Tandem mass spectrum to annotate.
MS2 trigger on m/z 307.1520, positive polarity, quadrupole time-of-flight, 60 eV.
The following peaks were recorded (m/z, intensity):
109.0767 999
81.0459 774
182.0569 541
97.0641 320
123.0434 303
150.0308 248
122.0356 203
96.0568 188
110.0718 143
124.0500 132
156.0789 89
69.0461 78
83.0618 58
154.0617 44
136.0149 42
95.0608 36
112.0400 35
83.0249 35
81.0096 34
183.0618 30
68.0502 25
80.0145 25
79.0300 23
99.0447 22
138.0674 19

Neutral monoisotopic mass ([M+H]+): 307.1520 - 1.0073 = 306.1447 Da
Neutral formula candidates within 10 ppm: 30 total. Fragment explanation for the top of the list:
C10H19FN6O4 -1.5 ppm, 99%
C13H18N6O3 +2.2 ppm, 100%
C11H20F2N6S +2.9 ppm, 95%
C11H23N4O4P -3.2 ppm, 95%
C8H19ClN10O +5.0 ppm, 93%
Fragment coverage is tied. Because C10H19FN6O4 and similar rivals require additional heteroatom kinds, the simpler C13H18N6O3 is chosen (+2.2 ppm; RDBE 8).
Fragment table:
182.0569 C7H8N3O3+, loss of C6H11N3
150.0308 C6H4N3O2+, loss of C7H15N3O
122.0356 C5H4N3O+, loss of C8H15N3O2
110.0718 C5H8N3+, loss of C8H11N3O3
109.0767 C6H9N2+, loss of C7H10N4O3
96.0568 C4H6N3+, loss of C9H13N3O3
83.0618 C4H7N2+, loss of C9H12N4O3
81.0459 C4H5N2+, loss of C9H14N4O3
69.0461 C3H5N2+, loss of C10H14N4O3
Fragment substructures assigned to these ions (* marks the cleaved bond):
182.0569 *C(=O)Nc1cc(C(=O)OC)n(C)n1
150.0308 *C(=O)Nc1cc(C(*)=O)n(C)n1
109.0767 *CCCn1cccn1
96.0568 *Nc1cc(*)n(C)n1
On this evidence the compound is methyl 1-methyl-3-({[3-(1H-pyrazol-1-yl)propyl]carbamoyl}amino)-1H-pyrazole-5-carboxylate (C13H18N6O3), SMILES COC(=O)c1cc(NC(=O)NCCCn2cccn2)nn1C.
